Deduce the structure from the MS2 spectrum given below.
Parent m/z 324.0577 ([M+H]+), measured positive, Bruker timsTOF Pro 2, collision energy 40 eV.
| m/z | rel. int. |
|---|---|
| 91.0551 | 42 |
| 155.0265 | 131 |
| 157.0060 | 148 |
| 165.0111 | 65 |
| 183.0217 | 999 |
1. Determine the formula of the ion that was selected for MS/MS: C14H15ClN3O2S+
2. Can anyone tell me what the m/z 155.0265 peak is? C8H8ClO+
3. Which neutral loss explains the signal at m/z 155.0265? C6H7N3OS
4. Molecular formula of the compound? C14H14ClN3O2S
5. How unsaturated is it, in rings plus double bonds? 9
6. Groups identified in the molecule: aniline nitrogen, thioether, benzene ring, pyrimidine, aryl chloride
7. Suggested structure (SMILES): Cc1cc(N)nc(SCc2cc(Cl)c3c(c2)OCCO3)n1
